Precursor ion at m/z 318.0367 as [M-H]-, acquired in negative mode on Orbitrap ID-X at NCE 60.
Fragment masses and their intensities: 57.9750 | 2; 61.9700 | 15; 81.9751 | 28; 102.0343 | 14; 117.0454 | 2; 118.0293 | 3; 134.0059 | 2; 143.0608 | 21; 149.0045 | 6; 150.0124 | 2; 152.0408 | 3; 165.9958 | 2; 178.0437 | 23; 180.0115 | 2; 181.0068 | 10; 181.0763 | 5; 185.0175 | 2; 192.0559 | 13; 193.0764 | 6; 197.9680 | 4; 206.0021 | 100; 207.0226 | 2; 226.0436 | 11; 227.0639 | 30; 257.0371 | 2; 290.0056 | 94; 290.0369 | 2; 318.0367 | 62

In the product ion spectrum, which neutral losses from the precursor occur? C2H4 (ethylene) to 290.0056
Top-ranked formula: C14H13N3O2S2
Which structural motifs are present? aniline nitrogen; sulfonamide; benzene ring; thiazole
Best-matching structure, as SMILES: O=S1(=O)N=C(Nc2nc3c(s2)CCCC3)c2ccccc21
